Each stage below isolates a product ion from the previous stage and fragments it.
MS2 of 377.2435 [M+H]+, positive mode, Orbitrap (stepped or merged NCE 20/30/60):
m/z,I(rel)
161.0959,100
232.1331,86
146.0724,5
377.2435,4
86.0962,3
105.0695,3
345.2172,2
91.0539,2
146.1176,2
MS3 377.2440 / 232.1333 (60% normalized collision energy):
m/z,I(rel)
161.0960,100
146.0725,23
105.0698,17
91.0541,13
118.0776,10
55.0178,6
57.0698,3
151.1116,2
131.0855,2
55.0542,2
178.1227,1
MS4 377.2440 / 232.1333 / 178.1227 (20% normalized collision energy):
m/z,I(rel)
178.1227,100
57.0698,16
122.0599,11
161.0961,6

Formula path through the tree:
C21H33N2O4+, minus C7H15NO2 gives C14H18NO2+, minus C3H2O gives C11H16NO+
Write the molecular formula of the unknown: C21H32N2O4. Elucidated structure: c1cc(C(C)(C)C)ccc1C(=O)NCCC(=O)NC(CC(C)C)C(=O)OC.
